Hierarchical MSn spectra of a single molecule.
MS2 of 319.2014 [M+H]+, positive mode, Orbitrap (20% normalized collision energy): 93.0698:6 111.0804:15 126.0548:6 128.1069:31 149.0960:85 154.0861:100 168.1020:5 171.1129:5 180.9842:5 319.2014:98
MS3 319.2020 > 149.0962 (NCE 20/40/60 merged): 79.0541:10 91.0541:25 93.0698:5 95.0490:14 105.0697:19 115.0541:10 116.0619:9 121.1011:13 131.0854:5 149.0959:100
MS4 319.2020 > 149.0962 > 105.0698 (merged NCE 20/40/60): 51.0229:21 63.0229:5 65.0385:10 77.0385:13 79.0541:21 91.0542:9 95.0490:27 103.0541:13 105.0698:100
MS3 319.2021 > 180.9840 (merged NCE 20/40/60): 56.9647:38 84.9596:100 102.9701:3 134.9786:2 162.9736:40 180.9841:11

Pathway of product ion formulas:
C18H27N2O3+ -(C8H14N2O2)-> C10H13O+ -(C2H4O)-> C8H9+
{"formula": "C18H26N2O3", "smiles": "Cc1cc(CCNC(=O)N2CCC3(CCOC3)C2)cc(C)c1O"}
